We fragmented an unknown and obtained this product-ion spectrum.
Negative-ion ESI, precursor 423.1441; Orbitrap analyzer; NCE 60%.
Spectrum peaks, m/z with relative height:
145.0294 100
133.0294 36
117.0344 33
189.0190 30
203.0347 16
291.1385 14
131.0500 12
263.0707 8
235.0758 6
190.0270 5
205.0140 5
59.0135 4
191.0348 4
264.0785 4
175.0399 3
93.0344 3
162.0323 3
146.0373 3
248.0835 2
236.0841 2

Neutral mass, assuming [M-H]-: 423.1441 + 1.0073 = 424.1514 Da.
Accurate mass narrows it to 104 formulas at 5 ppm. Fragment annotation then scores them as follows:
C16H27F2N4O3PS +1.0 ppm, 98%
C22H26F2O4S -1.4 ppm, 100%
C24H24O7 -1.9 ppm, 100%
Tie-break: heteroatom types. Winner C24H24O7 (-1.9 ppm, RDBE 13); runner-up C22H26F2O4S needs more element kinds.
Taking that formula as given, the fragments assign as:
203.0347 C11H7O4-, loss of C13H16O3
189.0190 C10H5O4-, loss of C14H18O3
145.0294 C9H5O2-, loss of C15H18O5
133.0294 C8H5O2-, loss of C16H18O5
117.0344 C8H5O-, loss of C16H18O6
Parts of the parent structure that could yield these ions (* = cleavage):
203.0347 *CC1(*)OC(=O)C(O)=C1c1ccc(O)cc1
189.0190 *C1(*)OC(=O)C(O)=C1c1ccc(O)cc1
133.0294 *C(O)=C(*)c1ccc(O)cc1
Record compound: butyrolactone i [C24H24O7] COC(=O)C1(Cc2ccc(O)c(CC=C(C)C)c2)OC(=O)C(O)=C1c1ccc(O)cc1
Chemical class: Fatty acid esters
Most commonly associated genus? Aspergillus
